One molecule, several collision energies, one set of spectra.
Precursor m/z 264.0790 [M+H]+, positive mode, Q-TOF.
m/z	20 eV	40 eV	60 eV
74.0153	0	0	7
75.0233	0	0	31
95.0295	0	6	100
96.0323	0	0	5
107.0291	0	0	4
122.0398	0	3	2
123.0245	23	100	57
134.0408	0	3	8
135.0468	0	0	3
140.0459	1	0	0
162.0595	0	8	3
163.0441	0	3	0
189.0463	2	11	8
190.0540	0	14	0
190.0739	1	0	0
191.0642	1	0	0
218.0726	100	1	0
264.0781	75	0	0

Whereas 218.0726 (C11H9FN3O+) is the most intense fragment under gentle conditions, 95.0295 (C6H4F+) prevails under harsh ones.
1. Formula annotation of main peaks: 218.0726 C11H9FN3O+, 189.0463 C10H6FN2O+, 123.0245 C7H4FO+, 95.0295 C6H4F+, 75.0233 C6H3+
2. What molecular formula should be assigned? C12H10FN3O3
3. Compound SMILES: O=C(O)Cn1cc(NC(=O)c2ccccc2F)cn1
